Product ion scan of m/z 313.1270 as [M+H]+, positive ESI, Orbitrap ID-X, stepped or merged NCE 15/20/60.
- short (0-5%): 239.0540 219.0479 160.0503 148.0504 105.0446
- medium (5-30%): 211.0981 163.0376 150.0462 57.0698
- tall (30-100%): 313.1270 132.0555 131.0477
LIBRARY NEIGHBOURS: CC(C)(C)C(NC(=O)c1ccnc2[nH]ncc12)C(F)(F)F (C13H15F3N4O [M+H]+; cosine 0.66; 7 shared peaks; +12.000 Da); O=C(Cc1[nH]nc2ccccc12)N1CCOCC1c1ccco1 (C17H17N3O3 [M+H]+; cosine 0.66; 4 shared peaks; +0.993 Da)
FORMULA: C14H15F3N4O
RDBE: 8
SMILES: CC(C)(C)C(NC(=O)c1ccnc2nccnc12)C(F)(F)F
